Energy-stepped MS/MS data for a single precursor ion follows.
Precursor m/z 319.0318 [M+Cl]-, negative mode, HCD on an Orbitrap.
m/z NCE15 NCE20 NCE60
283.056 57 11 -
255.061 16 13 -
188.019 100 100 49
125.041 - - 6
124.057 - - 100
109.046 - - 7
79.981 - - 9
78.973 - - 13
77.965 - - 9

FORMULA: C12H13FN2O3S
SMILES: Cc1c(F)cccc1S(=O)(=O)NCCc1cnoc1
